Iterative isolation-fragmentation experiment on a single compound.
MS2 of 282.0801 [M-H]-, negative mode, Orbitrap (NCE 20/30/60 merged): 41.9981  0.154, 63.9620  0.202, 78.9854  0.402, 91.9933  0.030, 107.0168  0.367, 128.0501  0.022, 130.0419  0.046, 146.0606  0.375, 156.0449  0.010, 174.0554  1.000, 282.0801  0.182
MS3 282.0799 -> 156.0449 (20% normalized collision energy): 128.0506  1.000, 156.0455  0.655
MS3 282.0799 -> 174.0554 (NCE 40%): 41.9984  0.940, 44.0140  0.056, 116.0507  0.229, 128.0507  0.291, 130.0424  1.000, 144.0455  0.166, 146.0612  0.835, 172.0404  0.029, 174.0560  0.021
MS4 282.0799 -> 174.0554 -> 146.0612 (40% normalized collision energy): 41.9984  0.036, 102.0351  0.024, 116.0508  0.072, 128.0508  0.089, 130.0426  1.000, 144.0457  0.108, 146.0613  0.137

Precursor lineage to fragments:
C13H16NO4S- -(C3H10O3S)-> C10H6NO-
C13H16NO4S- -(C3H8O2S)-> C10H8NO2- -(CO)-> C9H8NO-
formula: C13H17NO4S
smiles: CC(C(=O)NC1c2ccccc2CC1O)S(C)(=O)=O
name: N-[(1S,2R)-2-hydroxy-2,3-dihydro-1H-inden-1-yl]-2-methanesulfonylpropanamide
